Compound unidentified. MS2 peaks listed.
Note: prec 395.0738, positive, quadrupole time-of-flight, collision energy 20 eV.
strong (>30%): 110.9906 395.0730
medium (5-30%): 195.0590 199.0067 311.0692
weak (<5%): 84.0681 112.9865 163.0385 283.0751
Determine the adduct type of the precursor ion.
[M+H]+
Formula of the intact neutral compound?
C17H18N2O5S2
Please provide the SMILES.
O=C(c1cccs1)N1CCN(S(=O)(=O)c2ccc3c(c2)OCCO3)CC1
Compound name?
1-(2,3-dihydro-1,4-benzodioxine-6-sulfonyl)-4-(thiophene-2-carbonyl)piperazine
